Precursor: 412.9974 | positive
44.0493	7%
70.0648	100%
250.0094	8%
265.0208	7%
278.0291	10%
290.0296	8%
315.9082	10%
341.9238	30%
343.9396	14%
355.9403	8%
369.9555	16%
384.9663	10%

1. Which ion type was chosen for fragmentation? [M+H]+
2. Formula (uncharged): C15H18Br2N4
3. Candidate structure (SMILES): Cc1c(Br)c(Br)c2c3c1nc(N1CCNCC1)n3CCC2
4. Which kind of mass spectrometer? Orbitrap ID-X
5. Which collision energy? 60% (normalized)
